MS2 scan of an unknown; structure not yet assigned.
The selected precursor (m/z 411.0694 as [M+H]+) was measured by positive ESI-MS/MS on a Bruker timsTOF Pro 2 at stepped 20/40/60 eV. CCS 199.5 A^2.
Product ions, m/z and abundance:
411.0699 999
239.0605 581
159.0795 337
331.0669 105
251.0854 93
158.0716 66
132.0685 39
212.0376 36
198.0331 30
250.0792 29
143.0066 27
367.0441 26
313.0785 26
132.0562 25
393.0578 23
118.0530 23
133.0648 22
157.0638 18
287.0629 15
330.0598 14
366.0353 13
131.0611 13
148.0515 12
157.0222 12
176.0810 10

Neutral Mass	410.0616
Precursor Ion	C17H17ClFN4O3S+
Fragments	198.0331 C7H8N3O2S+; 158.0716 C9H8N3+
Formula	C17H16ClFN4O3S
Rdbe	11
Groups	aniline nitrogen, sulfonamide, benzene ring, morpholine, imidazole, aryl fluoride, aryl chloride
Smiles	NS(=O)(=O)c1ccc2[nH]c(N3CCOC(c4ccc(F)cc4Cl)C3)nc2c1
